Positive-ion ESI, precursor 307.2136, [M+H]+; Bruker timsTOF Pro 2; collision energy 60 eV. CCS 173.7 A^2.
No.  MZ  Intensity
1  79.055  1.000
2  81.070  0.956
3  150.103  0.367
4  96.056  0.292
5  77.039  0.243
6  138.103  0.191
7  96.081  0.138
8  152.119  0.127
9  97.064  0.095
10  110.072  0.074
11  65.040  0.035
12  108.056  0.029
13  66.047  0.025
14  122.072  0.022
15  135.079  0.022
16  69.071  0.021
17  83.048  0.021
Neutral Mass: 306.2056
Precursor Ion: C16H27N4O2+
Fragments: 152.119 C8H14N3+, 150.103 C8H12N3+, 138.103 C7H12N3+, 96.081 C6H10N+, 96.056 C4H6N3+, 81.070 C6H9+, 79.055 C6H7+, 77.039 C6H5+
Formula: C16H26N4O2
Rdbe: 6
Groups: amide; methoxy
Smiles: COCCC1(C(=O)NCc2nnc3n2CCCCC3)CCC1
